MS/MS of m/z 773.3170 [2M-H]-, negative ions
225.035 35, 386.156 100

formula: C20H25N3O3S
precursor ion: C40H49N6O6S2-
smiles: CC(NC(=O)N1CCC(c2ccccc2)CC1)c1cccc(S(N)(=O)=O)c1
name: 4-phenyl-N-[1-(3-sulfamoylphenyl)ethyl]piperidine-1-carboxamide
instrument: Bruker timsTOF Pro 2
collision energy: 40 eV
ccs: 263.6
